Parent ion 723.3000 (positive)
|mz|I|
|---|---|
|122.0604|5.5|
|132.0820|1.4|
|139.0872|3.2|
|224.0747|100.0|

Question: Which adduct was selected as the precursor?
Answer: [2M+H]+
Question: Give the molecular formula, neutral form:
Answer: C18H23N3O3S
Question: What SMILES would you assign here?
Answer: Cc1c(C(=O)NC(C)c2ccc(N3CCCS3(=O)=O)cc2)ccn1C
Question: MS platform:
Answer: Bruker timsTOF Pro 2
Question: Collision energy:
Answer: 60 eV
Question: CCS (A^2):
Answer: 254.8
